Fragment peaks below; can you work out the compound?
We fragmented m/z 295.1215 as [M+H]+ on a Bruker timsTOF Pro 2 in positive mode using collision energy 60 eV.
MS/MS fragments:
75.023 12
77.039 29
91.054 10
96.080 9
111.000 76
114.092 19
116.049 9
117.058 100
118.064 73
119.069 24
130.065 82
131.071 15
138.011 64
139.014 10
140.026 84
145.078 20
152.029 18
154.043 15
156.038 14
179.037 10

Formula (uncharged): C15H19ClN2O2. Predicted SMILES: C1(=O)CC(NCC2(C)COC2)CN1c1ccccc1Cl.
